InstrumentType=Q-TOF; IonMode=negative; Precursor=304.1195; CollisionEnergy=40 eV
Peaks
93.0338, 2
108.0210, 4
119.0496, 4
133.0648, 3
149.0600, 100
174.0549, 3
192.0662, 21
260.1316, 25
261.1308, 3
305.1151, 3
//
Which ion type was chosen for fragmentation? [M-H]-
What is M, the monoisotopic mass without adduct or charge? 305.1263
Parent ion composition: C16H18NO5-
Write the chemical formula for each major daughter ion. 192.0662 C10H10NO3-, 174.0549 C10H8NO2-, 149.0600 C9H9O2-, 119.0496 C8H7O-, 108.0210 C6H4O2-
What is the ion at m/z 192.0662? C10H10NO3-
Neutral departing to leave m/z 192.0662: C6H8O2
Formula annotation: C16H19NO5
RDB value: 8
Which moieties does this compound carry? carboxylic acid, amide, benzene ring, pyrrolidine
Deduced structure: CC1(C(=O)O)CCN(C(=O)c2ccc3c(c2)OCCCO3)C1
